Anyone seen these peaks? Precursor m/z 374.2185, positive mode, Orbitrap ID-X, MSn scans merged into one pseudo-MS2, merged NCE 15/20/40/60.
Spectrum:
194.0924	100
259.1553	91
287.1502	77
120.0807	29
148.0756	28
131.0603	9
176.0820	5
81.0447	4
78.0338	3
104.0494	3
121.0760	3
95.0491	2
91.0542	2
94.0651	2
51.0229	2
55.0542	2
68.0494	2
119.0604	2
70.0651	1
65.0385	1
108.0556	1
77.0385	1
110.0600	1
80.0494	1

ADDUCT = [M+H]+
FORMULA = C19H27N5O3
SMILES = O=C(C1CCCCN1C(=O)c1ccc(N2CCCC2)nn1)N1CCOCC1
